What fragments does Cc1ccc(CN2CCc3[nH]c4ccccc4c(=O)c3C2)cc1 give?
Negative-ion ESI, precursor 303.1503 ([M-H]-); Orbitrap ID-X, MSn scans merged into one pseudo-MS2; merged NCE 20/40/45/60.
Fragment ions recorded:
65.9985:5 142.0662:6 144.0455:7 168.0455:3 169.0408:2 170.0611:74 181.0533:4 182.0485:8 182.0609:5 195.0564:21 197.0718:100 303.1501:43
